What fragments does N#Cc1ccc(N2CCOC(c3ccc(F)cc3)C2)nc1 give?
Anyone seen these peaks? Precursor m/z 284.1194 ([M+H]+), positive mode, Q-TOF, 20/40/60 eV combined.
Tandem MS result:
# peak_mz;rel_int
76.019;7
101.039;6
103.030;39
109.046;9
119.059;18
120.057;13
144.056;12
146.070;72
147.067;9
266.109;12
284.120;100
